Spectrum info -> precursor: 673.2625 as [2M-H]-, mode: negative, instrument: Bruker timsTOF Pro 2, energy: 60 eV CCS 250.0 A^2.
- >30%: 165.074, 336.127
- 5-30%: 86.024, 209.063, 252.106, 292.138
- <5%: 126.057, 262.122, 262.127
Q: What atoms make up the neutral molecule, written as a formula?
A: C17H23NO4S
Q: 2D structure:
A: OC(=O)CC1CN(C(=O)C2(c3cccs3)CCCCC2)CCO1
